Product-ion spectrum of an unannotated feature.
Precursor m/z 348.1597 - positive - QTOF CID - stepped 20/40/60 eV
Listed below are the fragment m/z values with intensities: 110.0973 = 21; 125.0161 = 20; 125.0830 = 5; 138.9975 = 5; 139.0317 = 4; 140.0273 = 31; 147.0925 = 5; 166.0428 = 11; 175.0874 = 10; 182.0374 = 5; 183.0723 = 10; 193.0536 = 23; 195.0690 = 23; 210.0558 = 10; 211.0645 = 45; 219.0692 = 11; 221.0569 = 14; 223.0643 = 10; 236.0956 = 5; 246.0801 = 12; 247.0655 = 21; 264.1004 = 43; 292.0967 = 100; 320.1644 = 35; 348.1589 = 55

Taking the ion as [M+H]+, the neutral mass is 348.1597 - 1.0073 = 347.1524 Da.
Elemental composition C17H22ClN5O (+3.3 ppm, RDBE 9), picked from 59 formulas within 10 ppm.
The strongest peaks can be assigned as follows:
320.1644 C16H23ClN5+, loss of carbon monoxide (CO)
292.0967 C13H15ClN5O+, loss of butene (C4H8)
264.1004 C12H15ClN5+, loss of C5H8O
246.0801 C13H13ClN3+, loss of C4H10N2O
211.0645 C10H12ClN2O+, loss of C7H11N3
195.0690 C10H12ClN2+, loss of C7H11N3O
193.0536 C10H10ClN2+, loss of C7H13N3O
140.0273 C7H7ClN+, loss of C10H16N4O
125.0161 C7H6Cl+, loss of C10H17N5O; chlorobenzyl
The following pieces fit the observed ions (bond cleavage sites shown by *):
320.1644 *NCCN(Cc1cn(C(C)(C)C)nn1)C(*)c1ccccc1Cl
292.0967 *n1cc(CN2CCNC(=O)C2c2ccccc2Cl)nn1
211.0645 *N1CCNC(=O)C1c1ccccc1Cl
125.0161 *C(*)c1ccccc1Cl
Conclusion: 4-[(1-tert-butyl-1H-1,2,3-triazol-4-yl)methyl]-3-(2-chlorophenyl)piperazin-2-one, C17H22ClN5O, CC(C)(C)n1cc(CN2CCNC(=O)C2c2ccccc2Cl)nn1.
